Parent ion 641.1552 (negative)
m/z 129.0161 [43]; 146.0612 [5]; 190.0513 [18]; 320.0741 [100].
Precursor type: [2M-H]-. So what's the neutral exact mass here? 321.0813. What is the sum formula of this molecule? C16H13F2NO4. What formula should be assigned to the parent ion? C32H25F4N2O8-. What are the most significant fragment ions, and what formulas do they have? 320.0741 C16H12F2NO4-; 190.0513 C10H8NO3-; 146.0612 C9H8NO-; 129.0161 C6H3F2O-. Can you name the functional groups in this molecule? carboxylic acid; amide; benzene ring; aryl fluoride. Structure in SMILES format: O=C(O)c1cccc(C(=O)NCCOc2ccc(F)cc2F)c1. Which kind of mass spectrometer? Bruker timsTOF Pro 2. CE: stepped 20/40/60 eV. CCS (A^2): 246.8.
